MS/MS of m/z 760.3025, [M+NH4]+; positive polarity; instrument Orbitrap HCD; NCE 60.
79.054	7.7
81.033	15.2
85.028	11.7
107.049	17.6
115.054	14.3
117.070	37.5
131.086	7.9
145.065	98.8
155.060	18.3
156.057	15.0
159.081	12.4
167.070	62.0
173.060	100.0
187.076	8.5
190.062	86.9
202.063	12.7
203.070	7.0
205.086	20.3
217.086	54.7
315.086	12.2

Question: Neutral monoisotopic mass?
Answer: 742.2684
Question: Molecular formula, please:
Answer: C34H46O18
Question: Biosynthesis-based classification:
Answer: Shikimates and Phenylpropanoids / Lignans
Question: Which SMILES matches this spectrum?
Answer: COc1cc(C2OCC3C(c4cc(OC)c(OC5OC(CO)C(O)C(O)C5O)c(OC)c4)OCC23)cc(OC)c1OC1OC(CO)C(O)C(O)C1O
Question: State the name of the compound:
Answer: Liriodendrin
